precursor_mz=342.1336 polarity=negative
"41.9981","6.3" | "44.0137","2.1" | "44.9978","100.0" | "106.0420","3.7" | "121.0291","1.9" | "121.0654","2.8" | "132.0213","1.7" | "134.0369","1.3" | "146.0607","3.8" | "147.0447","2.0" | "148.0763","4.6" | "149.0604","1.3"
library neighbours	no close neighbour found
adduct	[M+HCOO]-
neutral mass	297.1365
candidate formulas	C13H28ClNS2 (+0.8 ppm), C18H19NO3 (-3.7 ppm), C16H18F3NO (+4.5 ppm); 15 CHNOPSFCl formulas within 5 ppm
formula	C18H19NO3
fragments	148.0763 C9H10NO-, 146.0607 C9H8NO-, 41.9981 CNO-
rdbe	10
groups	amide; alcohol; methoxy; benzene ring
smiles	COc1cccc(CC(=O)NC2c3ccccc3CC2O)c1
instrument	Orbitrap ID-X
collision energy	60% (normalized)
